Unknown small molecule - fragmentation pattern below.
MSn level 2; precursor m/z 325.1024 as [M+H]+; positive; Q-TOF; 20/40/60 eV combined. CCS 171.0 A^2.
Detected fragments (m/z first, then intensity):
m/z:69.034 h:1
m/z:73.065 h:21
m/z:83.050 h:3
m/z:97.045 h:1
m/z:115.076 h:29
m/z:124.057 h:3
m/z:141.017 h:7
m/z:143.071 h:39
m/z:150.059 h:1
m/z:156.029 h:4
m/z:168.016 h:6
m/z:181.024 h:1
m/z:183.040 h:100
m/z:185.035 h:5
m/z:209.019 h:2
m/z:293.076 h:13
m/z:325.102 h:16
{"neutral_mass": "324.0944", "precursor_ion": "C15H18FN2O3S+", "fragments": "293.076 C14H14FN2O2S+; 183.040 C8H8FN2S+; 168.016 C7H5FN2S+; 143.071 C7H11O3+; 115.076 C6H11O2+; 83.050 C5H7O+; 73.065 C4H9O+", "neutral_losses": "CH4O (methanol) to 293.076", "formula": "C15H17FN2O3S", "rdbe": "8", "groups": "ester; amide; methoxy; benzene ring; thiazole; aryl fluoride", "smiles": "COC(=O)CC(C)CC(=O)Nc1nc2c(C)c(F)ccc2s1", "name": "methyl 4-[(5-fluoro-4-methyl-1,3-benzothiazol-2-yl)carbamoyl]-3-methylbutanoate"}
